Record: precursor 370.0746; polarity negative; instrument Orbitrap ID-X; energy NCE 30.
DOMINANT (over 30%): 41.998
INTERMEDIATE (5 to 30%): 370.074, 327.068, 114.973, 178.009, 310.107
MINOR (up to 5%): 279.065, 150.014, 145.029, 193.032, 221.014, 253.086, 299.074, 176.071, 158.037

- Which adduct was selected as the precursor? [M-H]-
- Possible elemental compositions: C16H15F2NO7 (+0.6 ppm), C9H19Cl2N9OS (+2.3 ppm), C19H17NO5S (-2.3 ppm), C12H17N7O3S2 (-4.2 ppm); 68 CHNOPSFCl formulas within 5 ppm
- Best-fit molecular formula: C19H17NO5S
- Key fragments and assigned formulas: 327.068 C18H15O4S-; 310.107 C18H16NO4-; 279.065 C17H11O4-; 178.009 C9H6O2S-; 150.014 C8H6OS-; 145.029 C9H5O2-; 114.973 C3HNO2S-; 41.998 CNO-
- Diagnostic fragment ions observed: 41.998 = cyanate
- What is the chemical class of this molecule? Organic oxygen compounds > Organooxygen compounds > Carbonyl compounds
- SMILES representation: COc1cccc(C(=O)COc2ccc(CC3SC(=O)NC3=O)cc2)c1
